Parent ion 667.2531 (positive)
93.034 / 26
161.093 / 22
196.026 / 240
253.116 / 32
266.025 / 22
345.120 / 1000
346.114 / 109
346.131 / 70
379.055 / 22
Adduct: [2M+Na]+
Formula: C19H18N2O3
Groups: amide, benzene ring, pyridine, furan
Smiles: CCOc1ccc(C2CC2NC(=O)c2nccc3occc23)cc1
Instrument: Bruker timsTOF Pro 2
Collision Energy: 60 eV
Ccs: 249.2
